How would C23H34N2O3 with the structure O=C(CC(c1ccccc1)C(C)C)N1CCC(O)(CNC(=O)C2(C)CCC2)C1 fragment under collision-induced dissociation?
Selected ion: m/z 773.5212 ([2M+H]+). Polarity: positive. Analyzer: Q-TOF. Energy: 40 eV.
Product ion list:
- dominant: 387.265 [C23H35N2O3+]
- intermediate: 195.150 [C11H19N2O+] 213.159 [C11H21N2O2+] 213.162
- minor: 82.065 [C5H8N+] 213.153 [C15H19N+]
Collision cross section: 284.8
